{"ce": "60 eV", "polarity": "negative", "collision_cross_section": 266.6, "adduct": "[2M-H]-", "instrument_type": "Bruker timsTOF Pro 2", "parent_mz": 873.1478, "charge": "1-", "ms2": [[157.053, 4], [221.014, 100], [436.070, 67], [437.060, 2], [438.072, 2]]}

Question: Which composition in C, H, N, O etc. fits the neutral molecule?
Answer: C18H14F3N5O3S
